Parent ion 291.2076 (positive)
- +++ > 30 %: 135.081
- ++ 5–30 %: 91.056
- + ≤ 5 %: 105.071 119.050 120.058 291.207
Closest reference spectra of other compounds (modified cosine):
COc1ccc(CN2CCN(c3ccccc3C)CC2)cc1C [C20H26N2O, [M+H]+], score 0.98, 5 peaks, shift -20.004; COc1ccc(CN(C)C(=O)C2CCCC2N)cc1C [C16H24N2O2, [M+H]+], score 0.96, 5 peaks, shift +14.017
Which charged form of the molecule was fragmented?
[M+H]+
What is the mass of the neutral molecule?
290.1994
Formula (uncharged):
C17H26N2O2
Peak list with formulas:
135.081 C9H11O+, 120.058 C8H8O+, 91.056 C7H7+
Diagnostic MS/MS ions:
91.056 = benzyl/tropylium
Any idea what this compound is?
N-({1-[(4-methoxy-3-methylphenyl)methyl]piperidin-4-yl}methyl)acetamide
Give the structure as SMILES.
COc1ccc(CN2CCC(CNC(C)=O)CC2)cc1C
Which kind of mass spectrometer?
Bruker timsTOF Pro 2
CE:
20/40/60 eV combined
CCS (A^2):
172.3
